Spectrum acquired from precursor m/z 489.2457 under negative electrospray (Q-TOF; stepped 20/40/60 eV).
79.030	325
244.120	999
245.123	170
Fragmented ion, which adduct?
[2M-H]-
What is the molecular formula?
C12H15N5O
Main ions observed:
244.120 C12H14N5O-, 79.030 C4H3N2-
Annotated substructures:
amide, pyrazole
Enter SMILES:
CCn1nc(C)c(NC(=O)c2ccnnc2)c1C
Identity:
N-(1-ethyl-3,5-dimethyl-1H-pyrazol-4-yl)pyridazine-4-carboxamide
